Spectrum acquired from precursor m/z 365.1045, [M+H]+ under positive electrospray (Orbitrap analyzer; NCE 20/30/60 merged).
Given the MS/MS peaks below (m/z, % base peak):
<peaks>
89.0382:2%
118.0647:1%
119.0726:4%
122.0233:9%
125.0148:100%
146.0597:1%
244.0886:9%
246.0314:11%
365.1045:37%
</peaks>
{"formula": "C21H17ClN2O2", "smiles": "O=C(c1ccc(=O)n(Cc2ccccc2Cl)c1)N1CCc2ccccc21"}
